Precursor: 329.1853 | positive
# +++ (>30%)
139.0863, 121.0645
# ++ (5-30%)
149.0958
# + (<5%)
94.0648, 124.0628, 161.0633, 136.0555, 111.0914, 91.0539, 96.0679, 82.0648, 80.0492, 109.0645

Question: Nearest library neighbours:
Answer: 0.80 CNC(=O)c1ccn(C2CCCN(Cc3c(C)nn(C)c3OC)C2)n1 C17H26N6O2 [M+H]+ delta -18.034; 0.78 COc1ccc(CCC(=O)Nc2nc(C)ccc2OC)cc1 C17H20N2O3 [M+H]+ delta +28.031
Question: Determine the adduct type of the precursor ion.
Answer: [M+H]+
Question: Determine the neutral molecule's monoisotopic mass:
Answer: 328.1787
Question: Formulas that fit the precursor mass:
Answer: C13H25N6O2P (+1.1 ppm), C17H26F2N2S (-1.4 ppm), C19H24N2O3 (-2.0 ppm), C19H27ClF2 (+3.3 ppm); 18 CHNOPSFCl formulas within 5 ppm
Question: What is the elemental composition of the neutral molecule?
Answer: C19H24N2O3
Question: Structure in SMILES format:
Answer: CCC(CC(=O)Nc1c(C)ccn(C)c1=O)c1ccc(OC)cc1
Question: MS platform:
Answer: Orbitrap ID-X
Question: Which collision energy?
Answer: NCE 60%
